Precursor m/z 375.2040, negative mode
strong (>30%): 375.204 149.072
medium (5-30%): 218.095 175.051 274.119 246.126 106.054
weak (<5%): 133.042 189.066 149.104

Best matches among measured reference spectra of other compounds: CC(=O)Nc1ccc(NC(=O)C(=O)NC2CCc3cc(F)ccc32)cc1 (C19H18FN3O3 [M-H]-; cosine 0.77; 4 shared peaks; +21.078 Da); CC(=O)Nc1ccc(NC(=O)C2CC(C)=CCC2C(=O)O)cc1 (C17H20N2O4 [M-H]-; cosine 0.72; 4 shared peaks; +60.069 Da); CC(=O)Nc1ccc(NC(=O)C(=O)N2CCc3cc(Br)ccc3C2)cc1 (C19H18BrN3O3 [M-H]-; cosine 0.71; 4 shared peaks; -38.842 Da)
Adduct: [M-H]-
Monoisotopic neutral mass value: 376.2111
What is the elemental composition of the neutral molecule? C19H28N4O4
Annotated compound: N-(4-acetamidophenyl)-2-{ethyl[2-(2-methylmorpholin-4-yl)-2-oxoethyl]amino}acetamide
Please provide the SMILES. CCN(CC(=O)Nc1ccc(NC(C)=O)cc1)CC(=O)N1CCOC(C)C1
Instrument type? Bruker timsTOF Pro 2
Collision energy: 20/40/60 eV combined
Collision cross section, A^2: 196.6
